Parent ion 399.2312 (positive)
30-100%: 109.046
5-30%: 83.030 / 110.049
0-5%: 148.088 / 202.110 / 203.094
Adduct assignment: [M+H]+. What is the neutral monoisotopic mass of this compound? 398.2230. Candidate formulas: C21H27FN6O (+2.2 ppm), C20H31FN2O5 (+5.6 ppm), C18H37ClFN2O2P (-6.5 ppm), C20H34F4OS (-6.8 ppm); 64 CHNOPSFCl formulas within 10 ppm. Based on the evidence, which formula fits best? C21H27FN6O. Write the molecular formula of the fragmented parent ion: C21H28FN6O+. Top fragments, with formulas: 109.046 C7H6F+. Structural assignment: Cc1nn(C)c(C)c1-c1cc(C(=O)N(CCN(C)C)Cc2ccc(F)cc2)[nH]n1. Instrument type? Bruker timsTOF Pro 2. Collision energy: 60 eV. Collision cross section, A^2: 206.4.
